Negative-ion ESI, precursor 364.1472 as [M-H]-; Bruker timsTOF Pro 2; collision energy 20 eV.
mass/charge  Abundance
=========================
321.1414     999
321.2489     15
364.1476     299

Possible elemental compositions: C21H20FN3O2 (+1.4 ppm), C14H28N3O4PS (+1.8 ppm), C11H26F3N5OS2 (+3.8 ppm); 74 CHNOPSFCl formulas within 10 ppm
What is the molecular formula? C21H20FN3O2
Compound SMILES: NC(=O)C1(c2ccccc2)CCN(C(=O)c2cc3cc(F)ccc3[nH]2)CC1
